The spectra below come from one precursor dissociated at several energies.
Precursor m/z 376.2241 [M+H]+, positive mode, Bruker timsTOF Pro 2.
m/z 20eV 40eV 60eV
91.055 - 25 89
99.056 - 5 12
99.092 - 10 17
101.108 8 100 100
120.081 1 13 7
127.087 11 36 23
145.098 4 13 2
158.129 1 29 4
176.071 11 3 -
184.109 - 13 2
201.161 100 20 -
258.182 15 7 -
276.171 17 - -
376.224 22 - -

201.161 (C10H21N2O2+) dominates at low energy and 101.108 (C5H13N2+) at high energy.
FRAGMENTS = 276.171 C15H22N3O2+, 258.182 C12H24N3O3+, 201.161 C10H21N2O2+, 184.109 C8H14N3O2+, 176.071 C10H10NO2+, 158.129 C7H16N3O+, 145.098 C6H13N2O2+, 127.087 C6H11N2O+
FORMULA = C20H29N3O4
SMILES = CC(C)COC(=O)N1CCCN(C(=O)CNC(=O)Cc2ccccc2)CC1
